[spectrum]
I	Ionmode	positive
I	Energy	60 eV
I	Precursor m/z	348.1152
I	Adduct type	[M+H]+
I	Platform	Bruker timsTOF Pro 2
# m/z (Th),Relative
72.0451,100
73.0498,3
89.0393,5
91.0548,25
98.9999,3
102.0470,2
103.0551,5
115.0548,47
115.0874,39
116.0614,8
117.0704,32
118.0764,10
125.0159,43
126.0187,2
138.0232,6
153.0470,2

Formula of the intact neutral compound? C14H22ClN3O3S
Give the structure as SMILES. CC(C)c1ccc(Cl)c(S(=O)(=O)NCCNC(=O)N(C)C)c1
